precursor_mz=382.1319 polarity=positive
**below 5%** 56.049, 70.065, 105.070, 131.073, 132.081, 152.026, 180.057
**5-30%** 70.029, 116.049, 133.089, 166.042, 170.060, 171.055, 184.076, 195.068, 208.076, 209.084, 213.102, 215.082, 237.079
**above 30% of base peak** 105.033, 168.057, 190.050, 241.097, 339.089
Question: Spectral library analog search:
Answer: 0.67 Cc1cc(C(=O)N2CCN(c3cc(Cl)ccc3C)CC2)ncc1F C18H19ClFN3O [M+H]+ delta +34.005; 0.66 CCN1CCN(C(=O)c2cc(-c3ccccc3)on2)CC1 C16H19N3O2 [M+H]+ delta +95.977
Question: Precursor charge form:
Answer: [M+H]+
Question: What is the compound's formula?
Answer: C21H20ClN3O2
Question: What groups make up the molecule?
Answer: amide; aniline nitrogen; benzene ring; piperazine; aryl chloride
Question: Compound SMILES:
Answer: C1CN(C(=O)c2cc(-c3ccccc3)on2)CCN1c1cc(Cl)ccc1C
Question: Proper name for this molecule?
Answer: 1-(5-chloro-2-methylphenyl)-4-[(5-phenyl-3-isoxazolyl)carbonyl]piperazine
Question: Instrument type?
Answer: Orbitrap ID-X
Question: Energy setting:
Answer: 45% (normalized)
